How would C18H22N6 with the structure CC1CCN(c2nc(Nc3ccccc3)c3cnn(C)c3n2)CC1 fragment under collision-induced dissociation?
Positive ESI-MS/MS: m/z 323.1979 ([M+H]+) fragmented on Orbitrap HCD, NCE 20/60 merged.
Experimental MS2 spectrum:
55.0540 (8) C4H7+, 95.0489 (3), 98.0962 (3) C6H12N+, 148.0615 (4) C6H6N5+, 199.0975 (7) C11H11N4+
224.0929 (51) C12H10N5+, 241.1194 (5) C12H13N6+, 253.1193 (28) C13H13N6+, 279.1351 (9) C15H15N6+, 293.1506 (5) C16H17N6+
321.1822 (6), 323.1977 (100) C18H23N6+
